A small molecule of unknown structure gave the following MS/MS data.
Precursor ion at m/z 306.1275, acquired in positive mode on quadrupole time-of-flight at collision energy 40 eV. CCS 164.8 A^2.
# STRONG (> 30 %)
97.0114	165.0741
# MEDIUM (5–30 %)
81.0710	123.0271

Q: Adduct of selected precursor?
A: [M+H]+
Q: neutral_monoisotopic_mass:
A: 305.1198
Q: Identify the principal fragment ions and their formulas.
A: 165.0741 C10H13S+; 123.0271 C7H7S+; 97.0114 C5H5S+; 81.0710 C6H9+
Q: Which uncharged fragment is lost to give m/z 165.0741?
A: C5H7N3O2
Q: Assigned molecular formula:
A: C15H19N3O2S
Q: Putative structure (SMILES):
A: c1ccc(C2(C(=O)N(C)Cc3ncon3)CCCCC2)s1
